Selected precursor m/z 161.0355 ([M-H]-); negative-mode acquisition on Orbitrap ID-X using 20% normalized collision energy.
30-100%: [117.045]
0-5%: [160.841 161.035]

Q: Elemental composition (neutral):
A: C8H6N2O2
Q: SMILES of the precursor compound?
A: O=C(O)c1n[nH]c2ccccc12
Q: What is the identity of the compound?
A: Indazole-3-carboxylic acid
